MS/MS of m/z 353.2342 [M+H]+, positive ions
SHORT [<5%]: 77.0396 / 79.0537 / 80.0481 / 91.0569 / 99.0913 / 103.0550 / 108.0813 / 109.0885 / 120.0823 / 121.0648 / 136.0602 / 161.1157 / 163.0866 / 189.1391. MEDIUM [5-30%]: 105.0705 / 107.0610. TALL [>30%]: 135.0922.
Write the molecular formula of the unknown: C21H28N4O. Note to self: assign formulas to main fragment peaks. 163.0866 C9H11N2O+; 135.0922 C8H11N2+; 107.0610 C6H7N2+; 105.0705 C8H9+; 99.0913 C5H11N2+; 80.0481 C5H6N+; 79.0537 C6H7+; 77.0396 C6H5+. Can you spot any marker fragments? 77.0396 = phenyl. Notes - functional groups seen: amide; tertiary amine; benzene ring; piperazine; pyrazole. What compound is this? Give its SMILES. O=C(Cc1cnn2c1CCCC2)N1CCN(CCc2ccccc2)CC1. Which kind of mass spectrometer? Bruker timsTOF Pro 2. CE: 60 eV. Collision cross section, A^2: 197.2.
